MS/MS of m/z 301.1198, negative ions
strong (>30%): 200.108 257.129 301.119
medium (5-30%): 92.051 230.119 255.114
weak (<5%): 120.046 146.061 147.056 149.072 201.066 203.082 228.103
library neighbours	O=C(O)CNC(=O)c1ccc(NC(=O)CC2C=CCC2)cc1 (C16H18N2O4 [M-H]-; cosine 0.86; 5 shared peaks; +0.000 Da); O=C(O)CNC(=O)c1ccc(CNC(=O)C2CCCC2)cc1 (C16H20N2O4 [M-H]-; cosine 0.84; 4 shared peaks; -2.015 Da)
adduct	[M-H]-
candidate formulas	C16H18N2O4 (+1.4 ppm), C14H20F2N2OS (+2.1 ppm), C13H19FN2O5 (-2.4 ppm), C11H24F2N2OS2 (-9.1 ppm); 41 CHNOPSFCl formulas within 10 ppm
formula	C16H18N2O4
precursor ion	C16H17N2O4-
smiles	c1cc(NC(=O)C2CC3(CC3)C2)ccc1C(=O)NCC(=O)O
instrument	Bruker timsTOF Pro 2
collision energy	20/40/60 eV combined
ccs	190.2
